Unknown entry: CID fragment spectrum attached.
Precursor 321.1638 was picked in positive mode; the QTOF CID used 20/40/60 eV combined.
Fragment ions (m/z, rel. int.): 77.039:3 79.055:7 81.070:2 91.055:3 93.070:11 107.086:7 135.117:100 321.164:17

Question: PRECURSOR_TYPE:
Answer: [M+H]+
Question: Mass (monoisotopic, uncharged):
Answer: 320.1558
Question: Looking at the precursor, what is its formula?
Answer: C17H25N2O2S+
Question: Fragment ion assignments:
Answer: 135.117 C10H15+; 107.086 C8H11+; 93.070 C7H9+; 79.055 C6H7+
Question: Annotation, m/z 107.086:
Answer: C8H11+
Question: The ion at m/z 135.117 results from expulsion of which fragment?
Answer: C7H10N2O2S
Question: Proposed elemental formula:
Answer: C17H24N2O2S
Question: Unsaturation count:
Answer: 7
Question: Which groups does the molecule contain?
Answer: amide; thioether
Question: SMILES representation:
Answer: C1C2CC3CC(C2)CC1(NC(=O)CSCc1cc(C)on1)C3
